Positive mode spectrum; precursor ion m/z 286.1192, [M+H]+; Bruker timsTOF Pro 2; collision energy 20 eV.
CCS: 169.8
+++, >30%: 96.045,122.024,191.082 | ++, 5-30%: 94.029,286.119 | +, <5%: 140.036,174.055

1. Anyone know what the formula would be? C15H15N3O3
2. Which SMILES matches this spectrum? N1(C(=O)c2cccc(=O)[nH]2)CCC(Oc2ccncc2)C1
3. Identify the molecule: 6-[(3R)-3-(pyridin-4-yloxy)pyrrolidine-1-carbonyl]-1,2-dihydropyridin-2-one
